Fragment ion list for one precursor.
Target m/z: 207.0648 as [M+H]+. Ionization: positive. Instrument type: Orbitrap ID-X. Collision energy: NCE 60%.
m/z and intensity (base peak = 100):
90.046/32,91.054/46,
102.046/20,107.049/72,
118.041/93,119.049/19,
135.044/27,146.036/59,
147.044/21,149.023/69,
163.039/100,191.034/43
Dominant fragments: 191.034 C10H7O4+; 163.039 C9H7O3+; 149.023 C8H5O3+; 147.044 C9H7O2+; 146.036 C9H6O2+; 135.044 C8H7O2+; 118.041 C8H6O+; 102.046 C8H6+
Give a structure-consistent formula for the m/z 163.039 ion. C9H7O3+
Top-ranked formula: C11H10O4
NPClassifier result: Shikimates and Phenylpropanoids / Coumarins
Q: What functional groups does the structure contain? methoxy; benzene ring
SMILES: COc1ccc2ccc(=O)oc2c1OC
What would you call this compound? 7,8-Dimethoxycoumarin
